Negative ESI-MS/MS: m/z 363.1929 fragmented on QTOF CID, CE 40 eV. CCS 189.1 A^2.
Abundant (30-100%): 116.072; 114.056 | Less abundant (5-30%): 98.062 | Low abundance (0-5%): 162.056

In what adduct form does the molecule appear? [M+HCOO]-. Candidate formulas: C11H26N8OS (-1.0 ppm), C18H26N2O3 (+1.1 ppm), C8H24F2N8O3 (+2.4 ppm), C18H29ClF2 (+6.6 ppm); 17 CHNOPSFCl formulas within 10 ppm. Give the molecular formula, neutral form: C18H26N2O3. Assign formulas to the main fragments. 116.072 C5H10NO2-, 114.056 C5H8NO2-, 98.062 C5H8NO-. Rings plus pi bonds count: 7. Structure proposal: O=C(NC1CCCC(c2ccccc2)C1)N1CC(O)CC1CO.
